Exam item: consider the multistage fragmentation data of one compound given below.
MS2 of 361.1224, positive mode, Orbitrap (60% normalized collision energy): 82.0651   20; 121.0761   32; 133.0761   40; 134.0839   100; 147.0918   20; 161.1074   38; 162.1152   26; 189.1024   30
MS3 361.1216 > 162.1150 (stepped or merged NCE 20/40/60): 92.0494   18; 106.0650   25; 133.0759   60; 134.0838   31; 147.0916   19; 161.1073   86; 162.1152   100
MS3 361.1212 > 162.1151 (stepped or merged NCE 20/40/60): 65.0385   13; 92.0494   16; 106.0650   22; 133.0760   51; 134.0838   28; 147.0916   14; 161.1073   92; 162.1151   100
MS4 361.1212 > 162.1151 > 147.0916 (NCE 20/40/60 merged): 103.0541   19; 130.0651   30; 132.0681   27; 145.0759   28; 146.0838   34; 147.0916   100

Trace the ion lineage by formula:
C18H21N2O4S+ -(C8H7O4S)-> C10H14N2+ -(CH3)-> C9H11N2+
Anyone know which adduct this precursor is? [M+H]+
Elemental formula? C18H20N2O4S
Structure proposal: S(=O)(=O)(Nc1cccc(N2CCCCC2=O)c1)c1ccc(OC)cc1
